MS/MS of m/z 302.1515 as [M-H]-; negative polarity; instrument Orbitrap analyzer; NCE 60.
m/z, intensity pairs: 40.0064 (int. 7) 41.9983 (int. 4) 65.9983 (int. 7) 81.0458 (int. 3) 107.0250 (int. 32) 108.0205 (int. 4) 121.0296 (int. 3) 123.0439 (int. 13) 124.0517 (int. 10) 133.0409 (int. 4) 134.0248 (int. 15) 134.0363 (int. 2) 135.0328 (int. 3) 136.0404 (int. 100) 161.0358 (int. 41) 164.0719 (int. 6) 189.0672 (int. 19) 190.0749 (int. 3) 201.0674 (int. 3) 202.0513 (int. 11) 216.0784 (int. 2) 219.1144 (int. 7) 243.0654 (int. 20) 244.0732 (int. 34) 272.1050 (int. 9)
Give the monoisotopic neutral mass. 303.1583. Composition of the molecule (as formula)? C16H21N3O3. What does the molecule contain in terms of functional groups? aniline nitrogen, benzene ring, pyrimidine. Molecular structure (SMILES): c1(OCC)cc(CNc2nc(=O)cc(C)[nH]2)ccc1OCC.
